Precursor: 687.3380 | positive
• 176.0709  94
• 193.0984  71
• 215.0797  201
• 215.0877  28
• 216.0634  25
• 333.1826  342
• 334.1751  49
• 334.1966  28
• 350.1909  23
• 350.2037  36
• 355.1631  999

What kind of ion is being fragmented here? [2M+Na]+
So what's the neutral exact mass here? 332.1736
Top-ranked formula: C18H24N2O4
Which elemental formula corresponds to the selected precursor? C36H48N4NaO8+
Structural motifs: carboxylic acid, amide, benzene ring
Candidate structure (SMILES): C(=O)(NC1(CC(=O)O)CCCCC1)c1cccc(NC(C)=O)c1C
Which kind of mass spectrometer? Bruker timsTOF Pro 2
Which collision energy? 40 eV
Collision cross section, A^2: 256.8
